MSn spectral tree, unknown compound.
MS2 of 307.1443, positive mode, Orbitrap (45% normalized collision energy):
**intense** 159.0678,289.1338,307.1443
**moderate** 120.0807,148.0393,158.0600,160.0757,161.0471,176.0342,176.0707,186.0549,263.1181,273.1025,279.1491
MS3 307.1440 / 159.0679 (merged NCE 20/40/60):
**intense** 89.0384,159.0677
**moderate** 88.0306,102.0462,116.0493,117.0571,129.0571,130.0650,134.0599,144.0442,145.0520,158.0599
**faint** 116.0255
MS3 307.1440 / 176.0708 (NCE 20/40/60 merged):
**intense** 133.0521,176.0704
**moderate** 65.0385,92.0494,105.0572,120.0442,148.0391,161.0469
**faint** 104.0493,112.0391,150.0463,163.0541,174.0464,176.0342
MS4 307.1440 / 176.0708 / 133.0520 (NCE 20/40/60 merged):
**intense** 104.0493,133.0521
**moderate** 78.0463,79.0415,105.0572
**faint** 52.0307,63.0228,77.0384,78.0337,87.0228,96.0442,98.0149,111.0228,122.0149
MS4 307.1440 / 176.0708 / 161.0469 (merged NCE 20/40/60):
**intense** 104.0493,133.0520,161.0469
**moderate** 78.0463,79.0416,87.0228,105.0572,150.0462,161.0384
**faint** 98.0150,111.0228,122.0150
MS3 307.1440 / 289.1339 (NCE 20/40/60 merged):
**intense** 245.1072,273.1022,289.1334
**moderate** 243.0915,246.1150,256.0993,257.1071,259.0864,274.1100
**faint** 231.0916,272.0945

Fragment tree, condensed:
C19H19N2O2+, minus C9H10NO gives C10H9NO+
C19H19N2O2+, minus H2O gives C19H17N2O+
ADDUCT: [M+H]+
FORMULA: C19H18N2O2
SMILES: c1cccc(CC)c1NC(=O)c1ccnc2ccc(OC)cc12
NAME: N-(2-ethylphenyl)-6-methoxyquinoline-4-carboxamide
